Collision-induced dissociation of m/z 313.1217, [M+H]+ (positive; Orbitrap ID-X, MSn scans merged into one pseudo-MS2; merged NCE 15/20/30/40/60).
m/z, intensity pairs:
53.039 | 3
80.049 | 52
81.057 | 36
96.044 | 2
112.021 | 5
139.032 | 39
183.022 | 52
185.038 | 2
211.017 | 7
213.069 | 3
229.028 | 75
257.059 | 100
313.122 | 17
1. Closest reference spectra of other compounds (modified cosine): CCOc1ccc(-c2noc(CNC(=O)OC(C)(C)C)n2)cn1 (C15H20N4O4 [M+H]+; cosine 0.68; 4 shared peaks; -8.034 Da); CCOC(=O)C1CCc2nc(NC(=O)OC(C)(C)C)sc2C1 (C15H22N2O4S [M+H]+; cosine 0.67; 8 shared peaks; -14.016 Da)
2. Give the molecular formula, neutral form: C14H20N2O4S
3. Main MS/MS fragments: 257.059 C10H13N2O4S+; 229.028 C8H9N2O4S+; 211.017 C8H7N2O3S+; 183.022 C7H7N2O2S+; 139.032 C6H7N2S+; 112.021 C5H6NS+; 81.057 C5H7N+; 80.049 C5H6N+
4. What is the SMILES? CCOC(=O)c1nc2c(s1)CN(C(=O)OC(C)(C)C)CC2
